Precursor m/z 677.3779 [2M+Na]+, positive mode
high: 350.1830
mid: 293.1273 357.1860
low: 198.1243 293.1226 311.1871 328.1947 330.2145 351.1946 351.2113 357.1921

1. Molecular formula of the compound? C19H25N3O2
2. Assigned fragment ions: 293.1273 C18H17N2O2+
3. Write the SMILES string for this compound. CCC1(CC)CN(C(=O)c2cc(C(C)(C)N)no2)c2ccccc21
4. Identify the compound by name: 2-[5-(3,3-diethyl-2,3-dihydro-1H-indole-1-carbonyl)-1,2-oxazol-3-yl]propan-2-amine
5. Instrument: Bruker timsTOF Pro 2
6. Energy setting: stepped 20/40/60 eV
7. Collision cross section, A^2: 271.4
